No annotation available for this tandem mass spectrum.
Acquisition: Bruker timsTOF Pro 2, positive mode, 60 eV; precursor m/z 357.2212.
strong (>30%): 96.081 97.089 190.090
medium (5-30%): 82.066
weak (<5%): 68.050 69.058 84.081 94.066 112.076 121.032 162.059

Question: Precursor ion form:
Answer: [M+H]+
Question: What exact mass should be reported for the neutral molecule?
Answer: 356.2134
Question: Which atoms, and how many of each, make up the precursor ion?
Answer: C18H33N2O3S+
Question: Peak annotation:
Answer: 190.090 C8H16NO2S+; 121.032 C4H9O2S+; 97.089 C6H11N+; 96.081 C6H10N+; 82.066 C5H8N+
Question: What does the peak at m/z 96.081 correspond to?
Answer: C6H10N+
Question: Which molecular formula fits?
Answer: C18H32N2O3S
Question: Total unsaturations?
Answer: 4
Question: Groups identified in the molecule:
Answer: amide, sulfone, tertiary amine, pyrrolidine
Question: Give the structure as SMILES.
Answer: CCS(=O)(=O)CCN1CCCC1C(=O)N1CCCC1C1CCCC1
Question: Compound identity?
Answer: 2-cyclopentyl-1-[(2S)-1-[2-(ethanesulfonyl)ethyl]pyrrolidine-2-carbonyl]pyrrolidine
